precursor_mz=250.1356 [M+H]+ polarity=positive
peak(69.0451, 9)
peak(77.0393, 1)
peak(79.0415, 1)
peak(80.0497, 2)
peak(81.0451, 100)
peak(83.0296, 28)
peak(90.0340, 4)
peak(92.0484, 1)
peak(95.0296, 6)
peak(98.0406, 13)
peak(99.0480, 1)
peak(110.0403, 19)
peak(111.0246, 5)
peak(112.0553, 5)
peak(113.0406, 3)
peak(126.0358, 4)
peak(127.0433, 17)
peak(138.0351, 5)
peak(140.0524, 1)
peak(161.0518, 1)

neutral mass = 249.1277
formula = C13H16FN3O
name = 4-fluoro-N-[(1H-imidazol-2-yl)methyl]-2-propoxyaniline
smiles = CCCOc1cc(F)ccc1NCc1ncc[nH]1
instrument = Bruker timsTOF Pro 2
collision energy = 60 eV
ccs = 157.9
